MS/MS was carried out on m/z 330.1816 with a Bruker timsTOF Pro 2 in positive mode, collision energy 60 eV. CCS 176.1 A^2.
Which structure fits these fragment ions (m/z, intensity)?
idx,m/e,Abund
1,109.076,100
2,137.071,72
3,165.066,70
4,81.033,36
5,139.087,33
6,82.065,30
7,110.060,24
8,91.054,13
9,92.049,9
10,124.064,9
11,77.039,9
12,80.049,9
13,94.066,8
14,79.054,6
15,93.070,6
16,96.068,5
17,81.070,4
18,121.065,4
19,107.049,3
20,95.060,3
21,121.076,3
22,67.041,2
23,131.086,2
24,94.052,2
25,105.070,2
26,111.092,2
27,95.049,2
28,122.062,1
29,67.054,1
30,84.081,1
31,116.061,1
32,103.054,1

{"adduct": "[M+H]+", "formula": "C18H23N3O3", "smiles": "Cc1ccn(C)c(=O)c1NC(=O)N1CCC(C)CC1c1ccco1"}
